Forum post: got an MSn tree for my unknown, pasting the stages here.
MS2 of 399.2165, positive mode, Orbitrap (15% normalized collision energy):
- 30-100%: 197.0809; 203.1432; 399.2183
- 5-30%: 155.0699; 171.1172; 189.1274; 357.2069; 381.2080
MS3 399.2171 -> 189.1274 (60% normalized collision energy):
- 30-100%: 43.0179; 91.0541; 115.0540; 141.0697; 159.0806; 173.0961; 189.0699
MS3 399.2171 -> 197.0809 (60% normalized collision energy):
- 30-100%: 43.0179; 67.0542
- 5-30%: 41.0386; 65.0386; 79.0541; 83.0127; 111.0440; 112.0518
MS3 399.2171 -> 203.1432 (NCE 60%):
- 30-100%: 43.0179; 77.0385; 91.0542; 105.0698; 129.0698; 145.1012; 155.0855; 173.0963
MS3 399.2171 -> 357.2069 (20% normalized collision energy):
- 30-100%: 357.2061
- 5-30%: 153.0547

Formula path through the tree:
C24H31O5+ -(C11H14O4)-> C13H17O+
C24H31O5+ -(C14H18O)-> C10H13O4+
C24H31O5+ -(C10H12O4)-> C14H19O+
C24H31O5+ -(C2H2O)-> C22H29O4+
Ion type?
[M+H-2H2O]+
Formula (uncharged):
C24H34O7
Class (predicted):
Fatty alcohols
Pathway, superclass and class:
Polyketides; Linear polyketides
Proposed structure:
COc1c(C)c(C(C)(O)C(O)C(C)=CC(C)=CC2(C)OC(C)C3(C)OC23)oc(=O)c1C
Identify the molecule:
Verrucosidinol
